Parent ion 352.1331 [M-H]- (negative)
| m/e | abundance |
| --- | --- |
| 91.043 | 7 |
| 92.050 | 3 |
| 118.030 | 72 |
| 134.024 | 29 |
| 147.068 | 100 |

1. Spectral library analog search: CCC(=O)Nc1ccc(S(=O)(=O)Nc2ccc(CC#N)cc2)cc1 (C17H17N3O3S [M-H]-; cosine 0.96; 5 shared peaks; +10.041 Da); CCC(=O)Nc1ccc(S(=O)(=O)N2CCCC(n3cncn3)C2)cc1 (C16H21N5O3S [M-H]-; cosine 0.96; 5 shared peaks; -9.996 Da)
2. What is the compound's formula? C16H23N3O4S
3. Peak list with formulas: 118.030 C7H4NO-, 91.043 C6H5N-
4. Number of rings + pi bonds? 7
5. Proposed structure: CCC(=O)Nc1ccc(S(=O)(=O)N2CCN(C)C(=O)C2(C)C)cc1
6. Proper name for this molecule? N-{4-[(2,2,4-trimethyl-3-oxopiperazin-1-yl)sulfonyl]phenyl}propanamide
7. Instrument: Bruker timsTOF Pro 2
8. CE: 60 eV
9. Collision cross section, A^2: 199.2
